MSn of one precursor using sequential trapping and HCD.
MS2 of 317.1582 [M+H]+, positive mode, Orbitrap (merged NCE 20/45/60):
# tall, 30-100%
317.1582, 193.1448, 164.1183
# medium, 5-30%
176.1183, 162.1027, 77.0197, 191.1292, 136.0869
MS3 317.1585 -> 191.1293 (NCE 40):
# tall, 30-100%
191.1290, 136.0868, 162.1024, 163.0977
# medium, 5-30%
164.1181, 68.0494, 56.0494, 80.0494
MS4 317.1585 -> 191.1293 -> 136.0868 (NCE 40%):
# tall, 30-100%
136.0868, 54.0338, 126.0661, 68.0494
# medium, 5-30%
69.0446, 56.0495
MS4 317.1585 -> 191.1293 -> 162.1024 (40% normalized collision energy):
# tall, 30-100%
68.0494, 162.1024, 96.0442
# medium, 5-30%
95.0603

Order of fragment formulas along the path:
C14H20F3N4O+ -(C4H5F3O)-> C10H15N4+ -(C3H5N)-> C7H10N3+
C14H20F3N4O+ -(C4H5F3O)-> C10H15N4+ -(CH3N)-> C9H12N3+
FORMULA: C14H19F3N4O
SMILES: O=C(CCC(F)(F)F)N1CCCC(c2n[nH]c(C3CC3)n2)C1
